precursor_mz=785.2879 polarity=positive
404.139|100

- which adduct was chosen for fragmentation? [2M+Na]+
- MONOISOTOPIC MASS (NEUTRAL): 381.1489
- Chemical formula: C21H20FN3O3
- Structure, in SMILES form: CC1C(c2cccc(F)c2)OCCN1C(=O)Cn1c(=O)cnc2ccccc21
- MS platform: Bruker timsTOF Pro 2
- Collision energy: 40 eV
- CCS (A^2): 257.1
